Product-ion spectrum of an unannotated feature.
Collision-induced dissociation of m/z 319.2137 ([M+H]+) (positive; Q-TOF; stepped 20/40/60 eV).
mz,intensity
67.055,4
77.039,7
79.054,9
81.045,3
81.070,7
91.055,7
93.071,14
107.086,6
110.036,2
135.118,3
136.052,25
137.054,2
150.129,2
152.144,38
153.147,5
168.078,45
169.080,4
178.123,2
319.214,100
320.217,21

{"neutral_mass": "318.2056", "precursor_ion": "C17H27N4O2+", "fragments": "168.078 C7H10N3O2+; 152.144 C10H18N+; 136.052 C6H6N3O+; 93.071 C7H9+; 91.055 C7H7+; 81.070 C6H9+; 79.054 C6H7+; 77.039 C6H5+", "formula": "C17H26N4O2", "rdbe": "7", "groups": "methoxy; urea; piperidine; pyrazole", "smiles": "n1c(NC(=O)N2CCCC3(CC=CCC3)C2)ccn1CCOC"}
